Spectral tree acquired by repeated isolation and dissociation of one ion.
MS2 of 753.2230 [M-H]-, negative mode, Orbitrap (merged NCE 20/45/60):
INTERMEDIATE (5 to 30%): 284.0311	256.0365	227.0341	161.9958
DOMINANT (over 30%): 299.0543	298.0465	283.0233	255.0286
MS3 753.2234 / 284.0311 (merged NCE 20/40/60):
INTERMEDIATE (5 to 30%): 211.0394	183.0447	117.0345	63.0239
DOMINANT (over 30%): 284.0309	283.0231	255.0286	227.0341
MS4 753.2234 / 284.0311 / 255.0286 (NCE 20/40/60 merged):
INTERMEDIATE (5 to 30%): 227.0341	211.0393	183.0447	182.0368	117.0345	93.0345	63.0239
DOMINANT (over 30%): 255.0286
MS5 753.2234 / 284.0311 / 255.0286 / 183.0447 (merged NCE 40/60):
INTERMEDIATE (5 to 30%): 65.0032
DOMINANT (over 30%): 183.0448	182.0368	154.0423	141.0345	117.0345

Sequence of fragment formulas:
C34H41O19-, minus C19H33O13 gives C15H8O6-, minus CHO gives C14H7O5-
Provide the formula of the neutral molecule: C34H42O19
Structural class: Flavonoids / Flavonoid glycosides
To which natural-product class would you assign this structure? Shikimates and Phenylpropanoids / Flavonoids / Flavonols
What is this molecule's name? Catharticin
2D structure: COc1cc(O)c2c(=O)c(OC3OC(COC4OC(C)C(O)C(OC5OC(C)C(O)C(O)C5O)C4O)C(O)C(O)C3O)c(-c3ccc(O)cc3)oc2c1
